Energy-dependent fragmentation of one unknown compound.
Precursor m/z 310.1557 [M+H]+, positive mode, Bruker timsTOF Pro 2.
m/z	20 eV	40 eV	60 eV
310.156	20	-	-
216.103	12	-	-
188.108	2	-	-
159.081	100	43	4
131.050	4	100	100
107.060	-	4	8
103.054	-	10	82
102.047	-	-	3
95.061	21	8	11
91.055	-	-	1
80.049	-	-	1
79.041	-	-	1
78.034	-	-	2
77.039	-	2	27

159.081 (C11H11O+) is most intense at low collision energy but is overtaken by 131.050 (C9H7O+) at high collision energy.
- Give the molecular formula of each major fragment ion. 216.103 C13H14NO2+; 159.081 C11H11O+; 131.050 C9H7O+; 103.054 C8H7+; 95.061 C5H7N2+; 77.039 C6H5+
- What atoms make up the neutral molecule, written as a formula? C18H19N3O2
- Annotation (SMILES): O=C(CNC(=O)c1ccc(C2CCC2)cc1)Nc1cccnc1
